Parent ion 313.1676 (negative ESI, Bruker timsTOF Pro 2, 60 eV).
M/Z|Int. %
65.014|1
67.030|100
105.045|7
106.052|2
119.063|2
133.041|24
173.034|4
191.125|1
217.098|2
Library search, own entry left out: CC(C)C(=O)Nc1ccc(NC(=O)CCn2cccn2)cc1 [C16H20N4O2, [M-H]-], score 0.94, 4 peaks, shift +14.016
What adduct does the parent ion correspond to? [M-H]-
Which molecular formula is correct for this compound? C17H22N4O2
Identify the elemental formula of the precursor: C17H21N4O2-
Elucidated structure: C(C)(C)CC(=O)Nc1ccc(NC(=O)CCn2cccn2)cc1
